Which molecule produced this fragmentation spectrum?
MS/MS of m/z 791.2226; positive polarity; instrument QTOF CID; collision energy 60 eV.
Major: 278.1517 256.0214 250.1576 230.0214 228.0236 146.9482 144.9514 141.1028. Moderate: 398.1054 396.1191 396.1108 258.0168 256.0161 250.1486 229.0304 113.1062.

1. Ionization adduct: [2M+H]+
2. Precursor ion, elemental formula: C36H45Cl2N6O6S2+
3. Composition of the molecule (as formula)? C18H22ClN3O3S
4. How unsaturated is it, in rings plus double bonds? 9
5. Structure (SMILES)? O=C(c1ccc(Cl)s1)N1CCC(C(=O)N2CCN(C3CC3)C(=O)C2)CC1
6. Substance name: 4-[1-(5-chlorothiophene-2-carbonyl)piperidine-4-carbonyl]-1-cyclopropylpiperazin-2-one
